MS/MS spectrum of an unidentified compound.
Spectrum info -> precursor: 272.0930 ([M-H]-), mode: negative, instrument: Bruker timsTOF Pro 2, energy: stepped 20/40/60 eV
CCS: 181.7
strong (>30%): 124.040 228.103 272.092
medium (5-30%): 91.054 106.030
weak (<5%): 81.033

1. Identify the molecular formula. C15H15NO4
2. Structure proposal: Cc1occc1C(=O)NCCc1cccc(C(=O)O)c1
